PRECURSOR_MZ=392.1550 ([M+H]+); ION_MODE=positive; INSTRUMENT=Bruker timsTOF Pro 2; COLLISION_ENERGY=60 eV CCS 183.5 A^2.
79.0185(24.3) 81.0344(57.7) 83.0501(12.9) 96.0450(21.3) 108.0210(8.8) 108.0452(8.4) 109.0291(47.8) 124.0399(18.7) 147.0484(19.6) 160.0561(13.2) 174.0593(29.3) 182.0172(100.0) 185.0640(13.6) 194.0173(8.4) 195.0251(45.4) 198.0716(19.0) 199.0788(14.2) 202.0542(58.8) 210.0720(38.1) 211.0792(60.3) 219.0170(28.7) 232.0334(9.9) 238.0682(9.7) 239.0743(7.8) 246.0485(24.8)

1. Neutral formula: C20H23ClFN3O2
2. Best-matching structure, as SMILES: CCN(CC)Cc1ccc(C(=O)NCCc2c[nH]c3cc(F)c(Cl)cc23)o1
